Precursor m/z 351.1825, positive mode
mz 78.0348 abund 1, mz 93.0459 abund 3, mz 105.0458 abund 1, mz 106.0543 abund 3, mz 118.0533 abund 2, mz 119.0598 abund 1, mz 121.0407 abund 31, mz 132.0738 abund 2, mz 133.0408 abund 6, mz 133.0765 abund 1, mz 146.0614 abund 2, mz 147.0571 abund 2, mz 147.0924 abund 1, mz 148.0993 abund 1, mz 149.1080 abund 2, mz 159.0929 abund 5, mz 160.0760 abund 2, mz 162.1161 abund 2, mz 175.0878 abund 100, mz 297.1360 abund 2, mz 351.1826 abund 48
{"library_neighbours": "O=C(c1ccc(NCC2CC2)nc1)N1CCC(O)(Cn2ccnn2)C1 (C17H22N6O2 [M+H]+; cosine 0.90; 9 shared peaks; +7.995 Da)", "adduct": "[M+H]+", "neutral_mass": "350.1743", "formula": "C20H22N4O2", "precursor_ion": "C20H23N4O2+", "fragments": "175.0878 C10H11N2O+, 159.0929 C10H11N2+, 133.0408 C7H5N2O+, 121.0407 C6H5N2O+, 106.0543 C6H6N2+, 93.0459 C5H5N2+", "rdbe": "12", "smiles": "O=C(NCCC1C(=O)Nc2ccccc21)c1ccc(NCC2CC2)nc1", "name": "6-[(cyclopropylmethyl)amino]-N-[2-(2-oxo-2,3-dihydro-1H-indol-3-yl)ethyl]pyridine-3-carboxamide", "instrument": "Bruker timsTOF Pro 2", "collision_energy": "20/40/60 eV combined", "ccs": "194.7"}
